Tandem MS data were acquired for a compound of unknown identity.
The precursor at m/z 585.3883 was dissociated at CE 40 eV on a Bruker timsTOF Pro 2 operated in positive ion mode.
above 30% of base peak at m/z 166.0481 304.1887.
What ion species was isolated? [2M+Na]+. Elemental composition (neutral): C16H27NO3. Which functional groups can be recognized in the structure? ester, amide. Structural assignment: CC1CCC(C(C)C)C(OC(=O)CNC(=O)C2CC2)C1.
